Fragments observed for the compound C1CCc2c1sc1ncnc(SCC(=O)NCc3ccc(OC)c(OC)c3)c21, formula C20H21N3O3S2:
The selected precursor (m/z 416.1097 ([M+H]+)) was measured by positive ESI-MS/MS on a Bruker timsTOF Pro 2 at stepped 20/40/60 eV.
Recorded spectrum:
# intense
151.076, 249.015
# moderate
107.050, 108.057, 173.018, 205.997, 221.021, 251.012, 416.110
# faint
135.045, 136.052, 223.019
CCS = 204.0
